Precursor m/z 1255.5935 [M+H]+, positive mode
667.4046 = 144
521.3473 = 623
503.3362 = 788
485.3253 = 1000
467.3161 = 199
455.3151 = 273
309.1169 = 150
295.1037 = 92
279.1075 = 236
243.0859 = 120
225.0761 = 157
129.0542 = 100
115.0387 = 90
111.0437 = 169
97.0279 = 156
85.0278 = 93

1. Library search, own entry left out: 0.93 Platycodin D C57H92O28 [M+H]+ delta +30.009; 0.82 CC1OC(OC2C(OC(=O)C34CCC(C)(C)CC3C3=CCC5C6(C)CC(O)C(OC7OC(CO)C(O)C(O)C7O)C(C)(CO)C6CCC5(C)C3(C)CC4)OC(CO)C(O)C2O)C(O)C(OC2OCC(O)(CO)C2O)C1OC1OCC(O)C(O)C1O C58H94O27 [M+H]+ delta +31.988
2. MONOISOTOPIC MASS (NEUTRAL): 1254.5881
3. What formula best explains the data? C58H94O29
4. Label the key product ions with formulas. 309.1169 C12H21O9+; 279.1075 C11H19O8+; 97.0279 C5H5O2+
5. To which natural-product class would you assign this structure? Terpenoids > Triterpenoids
6. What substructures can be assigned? ester, alcohol, glycoside
7. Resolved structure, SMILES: CC1OC(OC2C(OC(=O)C34CCC(C)(C)CC3C3=CCC5C6(C)CC(O)C(OC7OC(COC8OC(CO)C(O)C(O)C8O)C(O)C(O)C7O)C(CO)(CO)C6CCC5(C)C3(C)CC4O)OCC(O)C2O)C(O)C(O)C1OC1OCC(O)C(O)C1O
8. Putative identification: Deapi-platycodin D3
9. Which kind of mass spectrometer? Orbitrap ID-X
10. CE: NCE 20%
